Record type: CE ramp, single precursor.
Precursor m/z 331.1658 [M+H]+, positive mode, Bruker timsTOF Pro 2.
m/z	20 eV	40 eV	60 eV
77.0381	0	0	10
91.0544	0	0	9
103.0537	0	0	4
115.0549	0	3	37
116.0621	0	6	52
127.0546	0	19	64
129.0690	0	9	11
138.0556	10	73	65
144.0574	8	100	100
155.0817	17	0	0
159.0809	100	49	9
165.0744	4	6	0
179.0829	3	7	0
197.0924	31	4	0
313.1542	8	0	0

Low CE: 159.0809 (C11H11O+) most intense. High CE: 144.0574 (C10H8O+) most intense.
{"fragments": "197.0924 C9H13N2O3+, 159.0809 C11H11O+, 155.0817 C7H11N2O2+, 144.0574 C10H8O+, 138.0556 C7H8NO2+, 129.0690 C10H9+, 127.0546 C10H7+, 116.0621 C9H8+", "formula": "C18H22N2O4", "name": "5-(3-methoxyphenyl)-1-[5-(propan-2-yl)-1,2-oxazole-3-carbonyl]pyrrolidin-3-ol", "smiles": "COc1cccc(C2CC(O)CN2C(=O)c2cc(C(C)C)on2)c1"}
